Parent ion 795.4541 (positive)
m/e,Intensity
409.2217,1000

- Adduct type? [2M+Na]+
- What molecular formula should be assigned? C21H30N4O3
- MS2 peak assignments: 409.2217 C21H30N4NaO3+
- Which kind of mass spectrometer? Bruker timsTOF Pro 2
- Which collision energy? 60 eV
- Collision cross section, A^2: 262.5
